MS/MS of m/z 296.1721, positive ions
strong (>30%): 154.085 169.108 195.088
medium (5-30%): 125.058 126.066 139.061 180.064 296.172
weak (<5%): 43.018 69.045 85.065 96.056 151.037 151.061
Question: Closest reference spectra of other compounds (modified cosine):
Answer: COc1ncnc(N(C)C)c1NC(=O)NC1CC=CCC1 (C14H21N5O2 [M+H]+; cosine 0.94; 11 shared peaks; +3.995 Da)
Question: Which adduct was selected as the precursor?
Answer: [M+H]+
Question: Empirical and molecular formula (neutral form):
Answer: C13H21N5O3
Question: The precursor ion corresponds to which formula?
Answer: C13H22N5O3+
Question: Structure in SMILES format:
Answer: COc1ncnc(N(C)C)c1NC(=O)NC1(C)CCOC1
Question: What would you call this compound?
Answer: 1-[4-(dimethylamino)-6-methoxypyrimidin-5-yl]-3-(3-methyloxolan-3-yl)urea
Question: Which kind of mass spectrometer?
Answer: Orbitrap ID-X, MSn scans merged into one pseudo-MS2
Question: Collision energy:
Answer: merged NCE 20/30/40/60
